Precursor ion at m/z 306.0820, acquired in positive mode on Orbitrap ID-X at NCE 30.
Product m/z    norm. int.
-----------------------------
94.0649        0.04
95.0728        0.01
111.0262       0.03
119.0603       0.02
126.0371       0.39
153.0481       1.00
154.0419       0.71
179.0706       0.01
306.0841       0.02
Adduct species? [M+H]+. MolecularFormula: C15H16ClN3S. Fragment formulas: 154.0419 C8H9ClN+; 153.0481 C7H9N2S+; 126.0371 C6H8NS+. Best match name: 4,5,6,7-tetrahydro-1,3-benzothiazol-2(3H)-one [1-(4-chlorophenyl)ethylidene]hydrazone. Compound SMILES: CC(=NNc1nc2c(s1)CCCC2)c1ccc(Cl)cc1.
